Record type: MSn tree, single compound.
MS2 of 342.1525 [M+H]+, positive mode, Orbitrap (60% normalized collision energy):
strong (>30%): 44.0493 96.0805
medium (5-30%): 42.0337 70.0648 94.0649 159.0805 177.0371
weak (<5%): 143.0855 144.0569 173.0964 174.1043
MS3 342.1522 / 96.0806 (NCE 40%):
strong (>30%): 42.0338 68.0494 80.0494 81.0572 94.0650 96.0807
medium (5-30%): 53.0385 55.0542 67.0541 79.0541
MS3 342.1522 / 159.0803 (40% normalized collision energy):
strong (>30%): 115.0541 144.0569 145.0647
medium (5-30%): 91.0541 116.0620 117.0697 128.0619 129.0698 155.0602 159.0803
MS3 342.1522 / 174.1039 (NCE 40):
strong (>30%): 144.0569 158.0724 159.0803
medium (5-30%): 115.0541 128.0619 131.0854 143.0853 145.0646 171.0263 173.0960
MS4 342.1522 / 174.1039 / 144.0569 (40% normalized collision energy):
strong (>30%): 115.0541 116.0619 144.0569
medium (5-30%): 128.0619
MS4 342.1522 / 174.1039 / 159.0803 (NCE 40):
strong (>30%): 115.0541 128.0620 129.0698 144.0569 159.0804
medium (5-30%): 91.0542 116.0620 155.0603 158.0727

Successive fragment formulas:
C20H24NO2S+, minus C14H14O2S gives C6H10N+
C20H24NO2S+, minus C9H13NOS gives C11H11O+
C20H24NO2S+, minus C8H10NOS gives C12H14O+, minus C2H6 gives C10H8O+
C20H24NO2S+, minus C8H10NOS gives C12H14O+, minus CH3 gives C11H11O+
Formula: C20H23NO2S
Smiles: COc1ccc2c(c1)C(C1CCN(C)CC1)Oc1ccccc1S2
